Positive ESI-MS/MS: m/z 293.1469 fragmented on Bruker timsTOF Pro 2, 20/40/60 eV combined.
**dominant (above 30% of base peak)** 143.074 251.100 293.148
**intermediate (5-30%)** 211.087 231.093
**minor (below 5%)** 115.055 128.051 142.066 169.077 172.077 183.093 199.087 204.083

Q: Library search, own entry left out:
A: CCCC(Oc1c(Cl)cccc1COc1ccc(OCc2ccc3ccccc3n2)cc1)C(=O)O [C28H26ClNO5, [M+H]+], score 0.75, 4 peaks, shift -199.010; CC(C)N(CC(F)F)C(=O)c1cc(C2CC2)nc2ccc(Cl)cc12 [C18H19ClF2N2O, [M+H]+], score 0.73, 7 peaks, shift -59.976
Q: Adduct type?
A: [M+H]+
Q: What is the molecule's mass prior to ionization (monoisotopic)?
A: 292.1387
Q: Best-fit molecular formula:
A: C16H18F2N2O
Q: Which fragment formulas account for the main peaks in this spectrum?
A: 251.100 C13H13F2N2O+, 231.093 C13H12FN2O+, 211.087 C13H11N2O+
Q: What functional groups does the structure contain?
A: amide; benzene ring; pyridine
Q: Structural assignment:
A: Cc1ccc2cc(C(=O)N(CC(F)F)C(C)C)ccc2n1
Q: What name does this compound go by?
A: N-(2,2-difluoroethyl)-2-methyl-N-(propan-2-yl)quinoline-6-carboxamide
